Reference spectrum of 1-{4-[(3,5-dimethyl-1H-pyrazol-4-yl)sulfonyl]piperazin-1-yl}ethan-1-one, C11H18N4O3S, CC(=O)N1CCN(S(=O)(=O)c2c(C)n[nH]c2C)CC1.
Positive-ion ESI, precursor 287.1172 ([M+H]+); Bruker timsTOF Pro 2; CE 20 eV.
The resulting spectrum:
[97.077: 11; 127.087: 2; 129.103: 3; 149.039: 9; 159.023: 36; 245.108: 100; 287.118: 16]
